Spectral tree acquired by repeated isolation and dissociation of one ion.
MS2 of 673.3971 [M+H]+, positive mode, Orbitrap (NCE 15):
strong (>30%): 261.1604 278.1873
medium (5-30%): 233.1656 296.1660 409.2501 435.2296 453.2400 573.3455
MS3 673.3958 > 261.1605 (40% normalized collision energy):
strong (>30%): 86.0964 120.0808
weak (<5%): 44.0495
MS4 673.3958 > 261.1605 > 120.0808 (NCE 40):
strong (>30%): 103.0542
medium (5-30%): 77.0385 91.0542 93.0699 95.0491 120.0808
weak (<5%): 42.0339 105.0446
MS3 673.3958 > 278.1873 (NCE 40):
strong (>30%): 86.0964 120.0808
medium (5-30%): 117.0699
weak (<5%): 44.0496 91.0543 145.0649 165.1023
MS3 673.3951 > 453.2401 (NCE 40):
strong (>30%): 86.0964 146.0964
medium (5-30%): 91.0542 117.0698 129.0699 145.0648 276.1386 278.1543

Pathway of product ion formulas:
C39H53N4O6+ -(C24H32N2O4)-> C15H21N2O2+ -(C7H11NO2)-> C8H10N+
C39H53N4O6+ -(C24H29NO4)-> C15H24N3O2+
C39H53N4O6+ -(C13H20N2O)-> C26H33N2O5+
Elemental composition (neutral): C39H52N4O6
Candidate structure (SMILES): CC(C)CC(NC(=O)C(Cc1ccccc1)CC(O)C(Cc1ccccc1)NC(=O)OC(C)(C)C)C(=O)NC(Cc1ccccc1)C(N)=O
